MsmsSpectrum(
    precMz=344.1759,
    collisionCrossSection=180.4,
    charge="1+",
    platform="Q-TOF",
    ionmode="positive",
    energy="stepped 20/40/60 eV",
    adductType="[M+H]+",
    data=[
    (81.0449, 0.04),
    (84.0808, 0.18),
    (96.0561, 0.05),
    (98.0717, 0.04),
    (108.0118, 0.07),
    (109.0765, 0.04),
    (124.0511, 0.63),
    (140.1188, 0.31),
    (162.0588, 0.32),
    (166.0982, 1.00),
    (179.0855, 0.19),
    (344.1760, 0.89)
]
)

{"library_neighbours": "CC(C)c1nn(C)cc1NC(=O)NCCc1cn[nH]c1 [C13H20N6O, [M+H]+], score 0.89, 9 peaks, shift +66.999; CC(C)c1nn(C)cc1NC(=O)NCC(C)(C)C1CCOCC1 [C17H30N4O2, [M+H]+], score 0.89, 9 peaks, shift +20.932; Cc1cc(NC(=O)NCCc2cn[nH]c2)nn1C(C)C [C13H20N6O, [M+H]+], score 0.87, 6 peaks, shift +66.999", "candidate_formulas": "C12H19F2N9O (+1.6 ppm), C14H25N5O3S (+2.4 ppm), C13H28Cl2FN5 (-5.7 ppm); 44 CHNOPSFCl formulas within 10 ppm", "formula": "C14H25N5O3S", "fragments": "166.0982 C8H12N3O+; 162.0588 C6H12NO2S+; 124.0511 C5H6N3O+", "diagnostic_ions": "84.0808 = tetrahydropyridinium (piperidine type)", "smiles": "C1CN(S(C)(=O)=O)CCC1NC(=O)Nc1cn(C)nc1C(C)C", "name": "1-(1-methanesulfonylpiperidin-4-yl)-3-[1-methyl-3-(propan-2-yl)-1H-pyrazol-4-yl]urea"}
